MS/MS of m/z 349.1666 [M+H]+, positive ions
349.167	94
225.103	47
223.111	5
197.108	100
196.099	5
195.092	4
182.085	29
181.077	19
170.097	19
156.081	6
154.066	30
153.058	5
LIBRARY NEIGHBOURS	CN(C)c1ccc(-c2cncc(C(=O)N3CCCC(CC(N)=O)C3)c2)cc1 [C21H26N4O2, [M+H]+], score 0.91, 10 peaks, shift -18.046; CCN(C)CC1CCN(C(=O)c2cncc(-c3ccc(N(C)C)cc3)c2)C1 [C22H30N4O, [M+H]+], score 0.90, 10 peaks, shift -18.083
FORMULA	C20H20N4O2
GROUPS	amide; aniline nitrogen; benzene ring; pyridine
SMILES	CN(C)c1ccc(-c2cncc(C(=O)NCc3cccc(=O)[nH]3)c2)cc1
INSTRUMENT	Bruker timsTOF Pro 2
COLLISION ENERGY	20/40/60 eV combined
CCS	193.2
